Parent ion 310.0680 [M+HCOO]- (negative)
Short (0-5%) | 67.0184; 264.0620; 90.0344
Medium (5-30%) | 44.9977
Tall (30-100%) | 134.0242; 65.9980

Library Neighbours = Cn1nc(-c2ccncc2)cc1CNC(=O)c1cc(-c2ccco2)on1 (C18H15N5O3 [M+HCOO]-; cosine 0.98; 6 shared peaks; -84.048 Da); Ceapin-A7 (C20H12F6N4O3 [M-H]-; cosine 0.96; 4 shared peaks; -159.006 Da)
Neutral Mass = 265.0699
Formula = C11H11N3O5
Smiles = NC(=O)C(O)CNC(=O)c1cc(-c2ccco2)on1
Instrument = Orbitrap ID-X
Collision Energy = merged NCE 15/20/60
